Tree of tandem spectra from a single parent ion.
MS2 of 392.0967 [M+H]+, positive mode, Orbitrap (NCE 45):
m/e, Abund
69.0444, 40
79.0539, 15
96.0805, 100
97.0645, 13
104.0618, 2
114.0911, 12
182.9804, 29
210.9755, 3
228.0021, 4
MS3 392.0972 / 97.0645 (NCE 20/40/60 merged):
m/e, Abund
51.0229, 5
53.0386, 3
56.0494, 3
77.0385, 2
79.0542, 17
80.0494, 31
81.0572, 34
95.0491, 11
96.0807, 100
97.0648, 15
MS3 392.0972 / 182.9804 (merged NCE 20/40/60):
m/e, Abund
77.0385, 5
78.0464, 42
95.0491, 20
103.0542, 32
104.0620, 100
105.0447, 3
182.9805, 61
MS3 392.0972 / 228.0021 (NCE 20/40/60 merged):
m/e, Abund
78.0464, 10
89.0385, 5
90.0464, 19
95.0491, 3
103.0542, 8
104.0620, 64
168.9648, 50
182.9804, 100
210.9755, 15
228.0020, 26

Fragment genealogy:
C18H23BrN3O2+, minus C12H14BrN3O gives C6H9O+
C18H23BrN3O2+, minus C10H15N3O2 gives C8H8Br+
C18H23BrN3O2+, minus C9H12N2O gives C9H11BrNO+
FORMULA: C18H22BrN3O2
SMILES: O=C(CCc1cccc(Br)c1)NC1CC(Cn2ccnc2)CC1O
